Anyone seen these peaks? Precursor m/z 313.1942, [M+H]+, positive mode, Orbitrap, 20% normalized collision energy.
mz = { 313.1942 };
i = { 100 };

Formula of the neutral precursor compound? C16H28N2O2S
